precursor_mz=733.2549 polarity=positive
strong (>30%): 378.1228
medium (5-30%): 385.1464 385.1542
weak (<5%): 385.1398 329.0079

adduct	[2M+Na]+
neutral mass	355.1332
formula	C19H18FN3O3
rdbe	12
instrument	Bruker timsTOF Pro 2
collision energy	20 eV
ccs	257.2
